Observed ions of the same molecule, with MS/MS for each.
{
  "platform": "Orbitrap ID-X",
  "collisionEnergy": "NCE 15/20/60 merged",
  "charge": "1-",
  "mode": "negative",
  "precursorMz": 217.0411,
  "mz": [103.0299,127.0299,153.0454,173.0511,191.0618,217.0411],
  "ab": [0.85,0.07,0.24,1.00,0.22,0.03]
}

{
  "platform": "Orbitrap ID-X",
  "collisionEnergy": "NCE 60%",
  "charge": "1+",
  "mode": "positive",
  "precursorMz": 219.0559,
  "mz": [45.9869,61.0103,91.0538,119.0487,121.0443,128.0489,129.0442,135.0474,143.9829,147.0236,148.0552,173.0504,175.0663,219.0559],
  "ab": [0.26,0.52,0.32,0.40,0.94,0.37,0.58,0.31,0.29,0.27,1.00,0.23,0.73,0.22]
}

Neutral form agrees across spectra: 218.0484 from 217.0411 as [M-H]-; 218.0486 from 219.0559 as [M+H]+.
- Empirical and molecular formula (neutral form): C11H7FN2O2
- Which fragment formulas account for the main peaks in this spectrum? from the [M+H]+ precursor, 175.0663 C10H8FN2+; 173.0504 C10H6FN2+
- Structure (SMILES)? n1cncc(-c2ccc(C(=O)O)c(F)c2)c1
- Name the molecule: 2-fluoro-4-(pyrimidin-5-yl)benzoic acid
